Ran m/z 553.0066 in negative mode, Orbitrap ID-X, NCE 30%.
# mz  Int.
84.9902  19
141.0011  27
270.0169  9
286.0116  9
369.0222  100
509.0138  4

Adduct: [M-H]-
Neutral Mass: 554.0138
Formula: C21H13ClF6N2O5S
Smiles: O=C(O)c1ccc(S(=O)(=O)N(Cc2ccc(OC(F)(F)F)cc2)c2ncc(C(F)(F)F)cc2Cl)cc1
